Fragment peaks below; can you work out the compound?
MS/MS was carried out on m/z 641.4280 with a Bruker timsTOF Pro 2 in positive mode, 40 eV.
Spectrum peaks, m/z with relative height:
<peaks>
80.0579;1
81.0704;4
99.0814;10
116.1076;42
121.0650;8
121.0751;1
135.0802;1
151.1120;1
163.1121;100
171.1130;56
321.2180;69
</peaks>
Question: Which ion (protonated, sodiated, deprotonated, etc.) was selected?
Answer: [2M+H]+
Question: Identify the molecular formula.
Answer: C18H28N2O3
Question: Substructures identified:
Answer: urea; benzene ring
Question: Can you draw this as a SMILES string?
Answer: C(CC)Oc1ccc(CNC(=O)NC2CCCOCC2)c(C)c1
